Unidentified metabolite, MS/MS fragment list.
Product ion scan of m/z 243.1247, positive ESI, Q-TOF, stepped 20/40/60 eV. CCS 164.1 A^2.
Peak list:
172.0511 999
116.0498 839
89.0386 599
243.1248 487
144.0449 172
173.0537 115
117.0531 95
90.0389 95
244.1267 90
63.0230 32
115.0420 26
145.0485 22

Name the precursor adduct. [M+H]+. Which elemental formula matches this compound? C13H14N4O. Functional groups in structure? amide; pyridine; pyrazole. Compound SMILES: O=C(NCC1CC1)c1cc(-c2ccncc2)[nH]n1.
